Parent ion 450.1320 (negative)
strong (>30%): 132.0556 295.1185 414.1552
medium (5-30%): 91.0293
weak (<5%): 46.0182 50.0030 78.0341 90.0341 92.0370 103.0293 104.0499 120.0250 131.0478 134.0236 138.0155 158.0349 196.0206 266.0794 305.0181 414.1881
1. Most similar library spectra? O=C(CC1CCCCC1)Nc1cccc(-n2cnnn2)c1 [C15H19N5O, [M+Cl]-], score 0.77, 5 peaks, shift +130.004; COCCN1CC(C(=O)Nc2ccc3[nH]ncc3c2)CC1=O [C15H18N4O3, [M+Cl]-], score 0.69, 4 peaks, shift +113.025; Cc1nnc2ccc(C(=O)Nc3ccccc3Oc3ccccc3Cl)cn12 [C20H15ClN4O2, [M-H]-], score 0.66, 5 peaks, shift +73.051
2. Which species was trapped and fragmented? [M+Cl]-
3. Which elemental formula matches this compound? C23H21N5O3
4. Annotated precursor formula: C23H21ClN5O3-
5. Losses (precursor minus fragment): ClH (hydrogen chloride) to 414.1552
6. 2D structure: c1cc(NC(=O)Cc2nnc3ccc(C(=O)Nc4ccccc4)cn23)ccc1OCC
7. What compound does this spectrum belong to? 3-{[(4-ETHOXYPHENYL)CARBAMOYL]METHYL}-N-PHENYL-[1,2,4]TRIAZOLO[4,3-A]PYRIDINE-6-CARBOXAMIDE
8. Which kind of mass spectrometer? Orbitrap ID-X, MSn scans merged into one pseudo-MS2
9. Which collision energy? stepped or merged NCE 15/20/40/60
